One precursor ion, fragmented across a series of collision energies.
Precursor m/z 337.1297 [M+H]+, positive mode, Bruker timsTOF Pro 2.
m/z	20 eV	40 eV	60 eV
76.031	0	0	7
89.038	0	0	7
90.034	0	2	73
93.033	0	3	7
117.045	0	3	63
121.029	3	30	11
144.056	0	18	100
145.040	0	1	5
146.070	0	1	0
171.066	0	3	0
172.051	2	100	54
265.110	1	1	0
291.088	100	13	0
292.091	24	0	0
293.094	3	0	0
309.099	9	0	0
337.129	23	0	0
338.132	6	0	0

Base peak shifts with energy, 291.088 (C16H11N4O2+) first, then 144.056 (C8H6N3+) at the top of the ramp.
- What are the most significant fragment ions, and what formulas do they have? 291.088 C16H11N4O2+, 172.051 C9H6N3O+, 144.056 C8H6N3+, 121.029 C7H5O2+, 90.034 C6H4N+
- MolecularFormula: C18H16N4O3
- Canonical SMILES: CCOC(=O)c1ccc(NC(=O)c2cccc(-n3cncn3)c2)cc1
- Which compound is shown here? ethyl 4-[3-(1H-1,2,4-triazol-1-yl)benzamido]benzoate
